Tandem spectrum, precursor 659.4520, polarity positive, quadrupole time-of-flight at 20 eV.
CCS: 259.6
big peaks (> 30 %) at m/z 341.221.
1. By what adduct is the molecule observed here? [2M+Na]+
2. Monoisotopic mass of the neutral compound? 318.2307
3. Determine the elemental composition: C19H30N2O2
4. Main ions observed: 341.221 C19H30N2NaO2+
5. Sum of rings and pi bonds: 6
